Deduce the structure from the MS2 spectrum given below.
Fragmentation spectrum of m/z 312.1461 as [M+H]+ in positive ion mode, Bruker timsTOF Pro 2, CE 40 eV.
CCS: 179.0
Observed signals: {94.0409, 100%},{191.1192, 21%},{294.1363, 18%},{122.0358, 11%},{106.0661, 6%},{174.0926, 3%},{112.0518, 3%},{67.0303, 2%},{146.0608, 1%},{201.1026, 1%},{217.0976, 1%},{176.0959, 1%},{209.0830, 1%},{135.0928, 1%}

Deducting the [M+H]+ adduct from the precursor gives 312.1461 - 1.0073 = 311.1388 Da.
Formula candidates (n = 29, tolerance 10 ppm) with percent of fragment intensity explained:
C13H18FN5O3 -1.7 ppm, 100%
C16H17N5O2 +1.9 ppm, 100%
C14H22N3O3P -3.4 ppm, 100%
C10H19F2N5O4 -5.4 ppm, 99%
C13H21N5O2S -8.9 ppm, 99%
Result: C16H17N5O2 (+1.9 ppm, RDBE 11). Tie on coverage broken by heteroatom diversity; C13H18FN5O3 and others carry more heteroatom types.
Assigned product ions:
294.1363 C16H16N5O+, loss of water (H2O)
191.1192 C11H15N2O+, loss of C5H3N3O
122.0358 C5H4N3O+, loss of C11H14N2O
106.0661 C7H8N+, loss of C9H10N4O2
94.0409 C4H4N3+, loss of C12H14N2O2
Substructure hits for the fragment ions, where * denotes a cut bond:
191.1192 *Nc1ccc(N2CCCC2=O)c(C)c1
122.0358 *C(=O)c1nccnc1N
106.0661 *Nc1ccc(*)c(C)c1
94.0409 *c1nccnc1N
So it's Cc1cc(NC(=O)c2nccnc2N)ccc1N1CCCC1=O, which fits C16H17N5O2.
